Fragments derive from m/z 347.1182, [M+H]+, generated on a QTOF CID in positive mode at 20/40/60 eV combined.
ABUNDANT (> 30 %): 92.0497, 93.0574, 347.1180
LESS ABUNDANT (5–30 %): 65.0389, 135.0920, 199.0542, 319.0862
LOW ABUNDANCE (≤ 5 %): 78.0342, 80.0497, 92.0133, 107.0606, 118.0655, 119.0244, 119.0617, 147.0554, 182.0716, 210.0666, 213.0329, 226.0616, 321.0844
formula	C16H18N4O3S
smiles	CCc1noc2ncc(S(=O)(=O)N(CC)Cc3ccccn3)cc12
